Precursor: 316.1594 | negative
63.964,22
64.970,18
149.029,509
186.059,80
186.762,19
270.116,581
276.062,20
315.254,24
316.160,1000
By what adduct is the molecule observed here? [M-H]-. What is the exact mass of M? 317.1661. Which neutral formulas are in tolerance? C15H27NO4S (+1.9 ppm), C16H20FN5O (+4.7 ppm), C15H28ClN3S (-8.1 ppm); 22 CHNOPSFCl formulas within 10 ppm. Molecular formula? C15H27NO4S. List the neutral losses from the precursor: C2H6O (ethanol) to 270.116. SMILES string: O(C)CC1(S(=O)(=O)NC2CC(OCC)C23CCCC3)CC1. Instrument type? Bruker timsTOF Pro 2. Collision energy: 20/40 eV combined. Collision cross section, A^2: 177.7.
